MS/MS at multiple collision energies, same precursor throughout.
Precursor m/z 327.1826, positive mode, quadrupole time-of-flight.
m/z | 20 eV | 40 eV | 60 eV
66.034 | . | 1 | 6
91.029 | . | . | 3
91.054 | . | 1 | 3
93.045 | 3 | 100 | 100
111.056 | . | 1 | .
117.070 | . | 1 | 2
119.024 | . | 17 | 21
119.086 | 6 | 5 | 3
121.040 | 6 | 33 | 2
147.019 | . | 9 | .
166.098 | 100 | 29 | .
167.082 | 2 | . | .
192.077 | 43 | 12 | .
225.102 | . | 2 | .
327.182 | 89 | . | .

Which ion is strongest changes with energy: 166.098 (C8H12N3O+) at the low end, 93.045 (C5H5N2+) at the high end.
Question: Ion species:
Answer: [M+H]+
Question: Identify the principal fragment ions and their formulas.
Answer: 192.077 C9H10N3O2+, 166.098 C8H12N3O+, 121.040 C6H5N2O+, 119.024 C6H3N2O+, 93.045 C5H5N2+
Question: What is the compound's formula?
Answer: C18H22N4O2
Question: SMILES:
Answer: CCc1ccccc1CNC(=O)Nc1ccnc(C(=O)N(C)C)c1
